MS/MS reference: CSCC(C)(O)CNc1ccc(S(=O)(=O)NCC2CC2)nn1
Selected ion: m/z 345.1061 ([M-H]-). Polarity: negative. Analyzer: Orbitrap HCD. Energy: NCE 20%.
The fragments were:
{"m_z": [134.0274, 241.0758, 280.9818, 283.0865, 297.1022, 345.1058],
 "ab": [24, 23, 6, 27, 8, 100]}
